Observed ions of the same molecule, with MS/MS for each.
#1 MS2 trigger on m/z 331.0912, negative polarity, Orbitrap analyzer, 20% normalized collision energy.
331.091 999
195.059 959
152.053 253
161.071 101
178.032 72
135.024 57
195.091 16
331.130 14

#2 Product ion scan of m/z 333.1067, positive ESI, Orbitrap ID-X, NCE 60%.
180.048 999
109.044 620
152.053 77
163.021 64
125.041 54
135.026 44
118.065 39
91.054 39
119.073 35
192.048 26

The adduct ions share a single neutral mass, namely 332.0985 from 331.0912 as [M-H]-; 332.0994 from 333.1067 as [M+H]+.
formula	C17H17FN2O2S
fragments	from the [M+H]+ precursor, 180.048 C9H10NOS+; 163.021 C9H7OS+; 152.053 C8H10NS+; 135.026 C8H7S+; 109.044 C7H6F+
smiles	NC(=O)c1c(NC(=O)Cc2ccc(F)cc2)sc2c1CCCC2
